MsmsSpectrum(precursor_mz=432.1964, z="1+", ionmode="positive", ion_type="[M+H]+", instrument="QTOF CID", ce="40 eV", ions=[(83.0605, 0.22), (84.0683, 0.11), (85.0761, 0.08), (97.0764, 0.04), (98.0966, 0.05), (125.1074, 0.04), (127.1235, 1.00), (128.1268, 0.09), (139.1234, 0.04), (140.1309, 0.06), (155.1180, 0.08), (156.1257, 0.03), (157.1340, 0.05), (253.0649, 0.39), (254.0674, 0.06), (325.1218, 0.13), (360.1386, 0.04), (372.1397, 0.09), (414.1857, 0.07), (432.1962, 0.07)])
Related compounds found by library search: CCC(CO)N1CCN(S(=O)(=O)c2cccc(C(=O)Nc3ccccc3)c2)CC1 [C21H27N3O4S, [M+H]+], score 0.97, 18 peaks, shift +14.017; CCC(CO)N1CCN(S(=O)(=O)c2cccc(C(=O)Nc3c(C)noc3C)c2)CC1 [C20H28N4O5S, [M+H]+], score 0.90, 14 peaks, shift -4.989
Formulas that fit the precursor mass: C22H29N3O4S (+2.9 ppm), C21H32Cl2FN3O (-3.5 ppm), C17H27F2N7O2S (-5.5 ppm); 133 CHNOPSFCl formulas within 10 ppm
Give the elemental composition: C22H29N3O4S
Give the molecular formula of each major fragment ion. 372.1397 C19H22N3O3S+, 325.1218 C15H21N2O4S+, 127.1235 C7H15N2+, 84.0683 C4H8N2+, 83.0605 C4H7N2+
functional_groups: amide; alcohol; tertiary amine; sulfonamide; benzene ring; piperazine
Molecular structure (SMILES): CCC(CO)N1CCN(S(=O)(=O)c2cccc(C(=O)N(C)c3ccccc3)c2)CC1
Proper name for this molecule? 3-{[4-(1-hydroxybutan-2-yl)piperazin-1-yl]sulfonyl}-N-methyl-N-phenylbenzamide
